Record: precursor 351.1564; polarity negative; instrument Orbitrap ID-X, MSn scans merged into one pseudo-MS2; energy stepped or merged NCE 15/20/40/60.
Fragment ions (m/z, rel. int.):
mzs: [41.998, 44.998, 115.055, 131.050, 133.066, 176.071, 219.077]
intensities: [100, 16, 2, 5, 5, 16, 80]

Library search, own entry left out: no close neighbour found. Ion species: [M+HCOO]-. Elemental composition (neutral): C16H22N2O4. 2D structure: NC(=O)C(O)C(Cc1ccccc1)NC(=O)OC1CCCC1.
